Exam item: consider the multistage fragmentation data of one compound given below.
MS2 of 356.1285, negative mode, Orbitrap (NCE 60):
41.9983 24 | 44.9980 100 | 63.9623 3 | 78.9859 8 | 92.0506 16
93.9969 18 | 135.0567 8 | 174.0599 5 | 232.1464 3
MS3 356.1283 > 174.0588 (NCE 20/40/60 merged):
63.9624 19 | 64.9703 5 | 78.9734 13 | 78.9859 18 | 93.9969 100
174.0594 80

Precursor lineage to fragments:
C15H22N3O5S- -(C8H10N2O3)-> C7H12NO2S-
Q: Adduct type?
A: [M+HCOO]-
Q: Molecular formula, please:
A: C14H21N3O3S
Q: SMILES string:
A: Cc1ncccc1C(=O)NCC1CCN(S(C)(=O)=O)CC1
